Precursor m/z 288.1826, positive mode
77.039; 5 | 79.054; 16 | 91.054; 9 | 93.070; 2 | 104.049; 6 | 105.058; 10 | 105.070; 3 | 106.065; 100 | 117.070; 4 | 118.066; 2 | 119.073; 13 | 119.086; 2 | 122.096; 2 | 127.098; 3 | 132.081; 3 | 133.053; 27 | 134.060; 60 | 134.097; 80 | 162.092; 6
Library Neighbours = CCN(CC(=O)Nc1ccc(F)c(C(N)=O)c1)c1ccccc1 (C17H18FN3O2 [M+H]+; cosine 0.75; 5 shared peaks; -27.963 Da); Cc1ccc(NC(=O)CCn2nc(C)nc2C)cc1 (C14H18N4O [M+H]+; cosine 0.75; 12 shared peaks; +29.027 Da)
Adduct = [M+H]+
Neutral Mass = 287.1746
Candidate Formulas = C15H21N5O (+2.5 ppm), C14H26ClN3O (-3.9 ppm), C12H25N5OS (-9.3 ppm); 10 CHNOPSFCl formulas within 10 ppm
Formula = C15H21N5O
Precursor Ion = C15H22N5O+
Smiles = CCc1ccc(NC(=O)Cn2nnnc2C(C)(C)C)cc1
Instrument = Bruker timsTOF Pro 2
Collision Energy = 40 eV
Ccs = 178.0
